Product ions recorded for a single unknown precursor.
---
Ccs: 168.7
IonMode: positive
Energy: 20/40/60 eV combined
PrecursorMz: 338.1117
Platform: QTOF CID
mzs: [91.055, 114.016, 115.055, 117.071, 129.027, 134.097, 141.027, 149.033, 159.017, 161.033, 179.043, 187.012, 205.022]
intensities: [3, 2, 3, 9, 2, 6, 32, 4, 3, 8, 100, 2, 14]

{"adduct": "[M+H]+", "neutral_mass": "337.1038", "formula": "C16H14F3N3O2", "smiles": "O=C(Nc1cc(C(F)(F)F)c[nH]c1=O)NC1CC1c1ccccc1"}
